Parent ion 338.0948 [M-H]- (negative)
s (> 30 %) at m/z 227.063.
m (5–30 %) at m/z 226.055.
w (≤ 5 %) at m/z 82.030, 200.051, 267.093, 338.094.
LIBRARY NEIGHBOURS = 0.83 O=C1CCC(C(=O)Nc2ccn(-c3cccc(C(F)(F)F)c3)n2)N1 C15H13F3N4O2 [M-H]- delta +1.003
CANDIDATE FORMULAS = C18H14FN3O3 (+0.5 ppm), C12H20Cl2FN5O (-2.4 ppm), C18H17N3O2S (-6.1 ppm), C11H19FN3O6P (+7.4 ppm); 74 CHNOPSFCl formulas within 10 ppm
FORMULA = C18H14FN3O3
PRECURSOR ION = C18H13FN3O3-
SMILES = O=C1CCC(C(=O)Nc2ccc3nc(-c4ccc(F)cc4)oc3c2)N1
INSTRUMENT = Bruker timsTOF Pro 2
COLLISION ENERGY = 40 eV
CCS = 196.7
